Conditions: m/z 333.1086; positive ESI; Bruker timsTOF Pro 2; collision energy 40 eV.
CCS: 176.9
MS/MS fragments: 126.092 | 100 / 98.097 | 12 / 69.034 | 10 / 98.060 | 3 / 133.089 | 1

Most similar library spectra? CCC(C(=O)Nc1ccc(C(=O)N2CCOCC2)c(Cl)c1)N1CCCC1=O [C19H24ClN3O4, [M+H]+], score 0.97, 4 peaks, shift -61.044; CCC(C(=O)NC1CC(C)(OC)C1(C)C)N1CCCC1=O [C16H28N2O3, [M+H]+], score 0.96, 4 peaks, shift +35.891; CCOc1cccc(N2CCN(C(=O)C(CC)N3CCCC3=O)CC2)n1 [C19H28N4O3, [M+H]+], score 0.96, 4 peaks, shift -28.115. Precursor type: [M+H]+. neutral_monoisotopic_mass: 332.1006. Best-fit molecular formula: C14H18F2N2O3S. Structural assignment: CC(CN1CCCC1=O)Nc1ccc(S(=O)(=O)C(F)F)cc1.
